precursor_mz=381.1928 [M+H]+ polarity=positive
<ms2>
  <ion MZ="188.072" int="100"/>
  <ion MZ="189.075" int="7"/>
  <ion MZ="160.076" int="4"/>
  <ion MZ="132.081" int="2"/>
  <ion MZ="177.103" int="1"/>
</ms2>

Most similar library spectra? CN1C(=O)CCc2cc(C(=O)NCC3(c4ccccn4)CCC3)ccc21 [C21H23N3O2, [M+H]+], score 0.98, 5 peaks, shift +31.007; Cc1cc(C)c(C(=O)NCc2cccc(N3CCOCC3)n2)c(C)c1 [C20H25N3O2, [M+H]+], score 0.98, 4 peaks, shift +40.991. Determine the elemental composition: C21H24N4O3. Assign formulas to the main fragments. 188.072 C11H10NO2+; 160.076 C10H10NO+. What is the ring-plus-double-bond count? 12. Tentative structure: CN1C(=O)CCc2cc(C(=O)NCc3cccc(N4CCOCC4)n3)ccc21. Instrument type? Bruker timsTOF Pro 2. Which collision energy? 40 eV. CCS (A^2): 199.1.
